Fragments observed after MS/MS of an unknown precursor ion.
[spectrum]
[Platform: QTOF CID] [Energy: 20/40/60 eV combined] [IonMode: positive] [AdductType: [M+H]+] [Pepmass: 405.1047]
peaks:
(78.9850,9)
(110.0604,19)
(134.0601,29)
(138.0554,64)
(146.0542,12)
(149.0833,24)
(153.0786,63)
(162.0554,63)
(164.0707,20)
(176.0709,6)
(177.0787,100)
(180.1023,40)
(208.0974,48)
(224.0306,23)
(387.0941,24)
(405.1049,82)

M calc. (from [M+H]+): 405.1047 - 1.0073 = 404.0974 Da
Taking C15H18F2N4O5S from the 218 candidates at 10 ppm (+2.0 ppm error, RDBE 8).
Main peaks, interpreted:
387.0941 C15H17F2N4O4S+, loss of water (H2O)
208.0974 C11H14NO3+, loss of C4H5F2N3O2S
180.1023 C10H14NO2+, loss of C5H5F2N3O3S
164.0707 C9H10NO2+, loss of C6H9F2N3O3S
162.0554 C9H8NO2+, loss of C6H11F2N3O3S
138.0554 C7H8NO2+, loss of C8H11F2N3O3S
134.0601 C8H8NO+, loss of C7H11F2N3O4S
Annotated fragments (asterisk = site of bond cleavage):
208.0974 *C(C)C(=O)Nc1ccc(OC)c(OC)c1
Everything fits COc1ccc(NC(=O)C(C)n2nc(C(F)F)c(S(C)(=O)=O)n2)cc1OC, a C15H18F2N4O5S molecule.
